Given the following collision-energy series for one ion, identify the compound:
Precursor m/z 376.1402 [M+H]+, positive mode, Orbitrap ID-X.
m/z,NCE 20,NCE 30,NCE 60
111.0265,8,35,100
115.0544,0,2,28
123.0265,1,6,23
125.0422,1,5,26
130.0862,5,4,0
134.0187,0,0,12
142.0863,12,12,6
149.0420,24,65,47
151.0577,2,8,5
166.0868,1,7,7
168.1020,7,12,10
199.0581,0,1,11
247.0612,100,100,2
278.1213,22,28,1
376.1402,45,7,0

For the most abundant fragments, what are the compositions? 278.1213 C15H20NO2S+, 247.0612 C14H15S2+, 149.0420 C9H9S+, 142.0863 C7H12NO2+, 134.0187 C8H6S+, 125.0422 C7H9S+, 123.0265 C7H7S+
Which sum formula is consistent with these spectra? C20H25NO2S2
Into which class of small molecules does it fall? Piperidines / Piperidinecarboxylic acids and derivatives
Structural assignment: Cc1ccsc1C(=CCCN1CCCC(C(=O)O)C1)c1sccc1C
Identify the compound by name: tiagabine
